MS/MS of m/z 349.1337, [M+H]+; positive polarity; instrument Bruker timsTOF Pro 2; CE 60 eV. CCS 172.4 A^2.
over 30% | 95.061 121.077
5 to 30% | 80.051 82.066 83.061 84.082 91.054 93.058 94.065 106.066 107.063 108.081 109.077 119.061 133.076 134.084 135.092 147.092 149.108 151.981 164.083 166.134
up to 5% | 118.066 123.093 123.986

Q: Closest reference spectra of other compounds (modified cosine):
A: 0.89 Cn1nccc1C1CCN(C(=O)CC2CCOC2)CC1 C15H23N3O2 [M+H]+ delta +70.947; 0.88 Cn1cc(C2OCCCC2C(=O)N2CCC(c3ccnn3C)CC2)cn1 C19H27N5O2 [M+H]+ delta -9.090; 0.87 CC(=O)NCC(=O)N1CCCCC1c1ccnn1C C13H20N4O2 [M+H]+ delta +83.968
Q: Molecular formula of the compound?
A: C16H20N4O3S
Q: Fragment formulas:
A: 133.076 C8H9N2+; 121.077 C7H9N2+; 109.077 C6H9N2+; 95.061 C5H7N2+; 84.082 C5H10N+
Q: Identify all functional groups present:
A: ester, methoxy, urea, piperidine, thiophene, pyrazole
Q: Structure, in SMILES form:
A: COC(=O)c1csc(NC(=O)N2CCC(c3ccnn3C)CC2)c1
